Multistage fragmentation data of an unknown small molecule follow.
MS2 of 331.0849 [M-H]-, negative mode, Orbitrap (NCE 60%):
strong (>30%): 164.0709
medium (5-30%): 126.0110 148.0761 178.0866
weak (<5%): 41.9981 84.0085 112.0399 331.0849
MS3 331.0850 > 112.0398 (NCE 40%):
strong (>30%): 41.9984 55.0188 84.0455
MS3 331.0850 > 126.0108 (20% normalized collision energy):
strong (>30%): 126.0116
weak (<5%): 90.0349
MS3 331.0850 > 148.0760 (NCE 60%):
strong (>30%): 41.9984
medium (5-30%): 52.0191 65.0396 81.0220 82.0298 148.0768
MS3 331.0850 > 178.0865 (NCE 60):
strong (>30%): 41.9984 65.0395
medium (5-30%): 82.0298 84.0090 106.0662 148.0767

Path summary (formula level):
C17H16ClN2O3- -(C12H10ClNO)-> C5H6NO2-
C17H16ClN2O3- -(C11H11NO3)-> C6H5ClN-
C17H16ClN2O3- -(C8H6ClNO2)-> C9H10NO-
C17H16ClN2O3- -(C7H4ClNO)-> C10H12NO2-
FORMULA: C17H17ClN2O3
SMILES: C(C(=O)Nc1cccc(Cl)c1)N1C(=O)C2C3CCC(C3)C2C1=O
